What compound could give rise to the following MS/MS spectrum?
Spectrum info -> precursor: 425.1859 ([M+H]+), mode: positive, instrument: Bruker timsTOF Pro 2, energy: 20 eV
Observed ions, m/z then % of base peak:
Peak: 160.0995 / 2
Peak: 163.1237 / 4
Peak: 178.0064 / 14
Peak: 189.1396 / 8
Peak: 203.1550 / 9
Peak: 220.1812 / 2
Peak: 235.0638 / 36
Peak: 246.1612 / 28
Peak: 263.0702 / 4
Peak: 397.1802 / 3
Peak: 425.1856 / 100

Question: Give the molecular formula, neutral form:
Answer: C22H25ClN6O
Question: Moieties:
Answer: amide, tertiary amine, aniline nitrogen, benzene ring, piperazine, aryl chloride
Question: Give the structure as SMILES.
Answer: CC(CNC(=O)c1cnnn1-c1ccccc1Cl)N1CCN(c2ccccc2)CC1
